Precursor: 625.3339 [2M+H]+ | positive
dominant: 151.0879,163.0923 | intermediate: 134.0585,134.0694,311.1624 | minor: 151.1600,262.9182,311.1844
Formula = C19H21FN2O
Name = 3-({[1-(4-fluorophenyl)cyclopentyl]amino}methyl)benzamide
Smiles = NC(=O)c1cccc(CNC2(c3ccc(F)cc3)CCCC2)c1
Instrument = Bruker timsTOF Pro 2
Collision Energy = 40 eV
Ccs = 249.1
